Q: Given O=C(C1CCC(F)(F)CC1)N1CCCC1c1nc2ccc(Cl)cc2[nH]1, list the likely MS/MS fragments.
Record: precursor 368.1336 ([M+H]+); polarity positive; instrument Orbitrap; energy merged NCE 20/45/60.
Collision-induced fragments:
peak_mz    Abund
70.0650    0.28
79.0541    0.04
99.0604    0.14
153.0213   0.19
190.0293   0.16
203.0372   0.03
205.0528   1.00
222.0794   0.05
348.1270   0.07
368.1330   0.50
